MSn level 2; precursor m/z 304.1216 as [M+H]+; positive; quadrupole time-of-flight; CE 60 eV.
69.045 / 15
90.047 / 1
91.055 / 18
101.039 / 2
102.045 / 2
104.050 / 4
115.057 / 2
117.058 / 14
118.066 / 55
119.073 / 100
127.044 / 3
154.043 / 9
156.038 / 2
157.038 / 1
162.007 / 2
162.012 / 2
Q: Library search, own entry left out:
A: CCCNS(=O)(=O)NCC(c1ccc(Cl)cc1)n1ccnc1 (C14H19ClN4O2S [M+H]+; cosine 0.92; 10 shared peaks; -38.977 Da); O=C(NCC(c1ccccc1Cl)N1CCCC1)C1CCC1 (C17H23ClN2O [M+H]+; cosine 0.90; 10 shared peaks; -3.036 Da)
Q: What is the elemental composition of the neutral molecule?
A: C16H18ClN3O
Q: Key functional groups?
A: amide, benzene ring, imidazole, aryl chloride
Q: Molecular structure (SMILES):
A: C=CCCC(=O)NCC(c1ccc(Cl)cc1)n1ccnc1
